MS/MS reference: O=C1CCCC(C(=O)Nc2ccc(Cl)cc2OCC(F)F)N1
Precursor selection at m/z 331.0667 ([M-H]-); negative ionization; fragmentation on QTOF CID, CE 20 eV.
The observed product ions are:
124.040 <0.03>
142.007 <0.02>
151.991 <0.08>
166.007 <0.45>
167.985 <0.15>
186.012 <0.09>
249.044 <0.12>
291.054 <0.07>
311.061 <0.60>
331.068 <1.00>
